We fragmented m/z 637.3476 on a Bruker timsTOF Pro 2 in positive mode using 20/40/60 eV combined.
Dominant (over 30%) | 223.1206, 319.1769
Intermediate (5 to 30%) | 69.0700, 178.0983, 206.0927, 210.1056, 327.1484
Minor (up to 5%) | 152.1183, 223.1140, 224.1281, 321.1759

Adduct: [2M+H]+
Neutral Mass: 318.1692
Formula: C16H22N4O3
Groups: amide, nitrile, pyrimidine
Smiles: CCn1cc(C#N)c(=O)n(CCCNC(=O)C2CCCC2)c1=O
